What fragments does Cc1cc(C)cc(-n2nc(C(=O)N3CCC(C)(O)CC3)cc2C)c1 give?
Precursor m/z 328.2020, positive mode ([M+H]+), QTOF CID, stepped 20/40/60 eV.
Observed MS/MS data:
mz,intensity
213.1037,100
242.1298,18
328.2024,17
310.1923,17
170.0845,15
169.0766,14
230.1299,6
155.0616,4
231.1171,3
CCS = 188.5
